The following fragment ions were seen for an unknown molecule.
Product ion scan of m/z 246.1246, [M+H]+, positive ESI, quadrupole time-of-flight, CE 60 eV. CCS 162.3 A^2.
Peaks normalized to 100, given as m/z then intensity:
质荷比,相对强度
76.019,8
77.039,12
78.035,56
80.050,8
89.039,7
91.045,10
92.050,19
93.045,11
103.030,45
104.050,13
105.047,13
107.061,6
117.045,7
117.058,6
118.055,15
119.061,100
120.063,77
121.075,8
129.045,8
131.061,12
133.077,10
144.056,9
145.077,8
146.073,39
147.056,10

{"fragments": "146.073 C8H8N3+; 131.061 C8H7N2+; 119.061 C7H7N2+; 105.047 C6H5N2+; 104.050 C7H6N+; 103.030 C6H3N2+; 93.045 C5H5N2+; 78.035 C5H4N+", "formula": "C13H15N3O2", "smiles": "C#CCNC(=O)c1ccc(N2CCOCC2)nc1"}
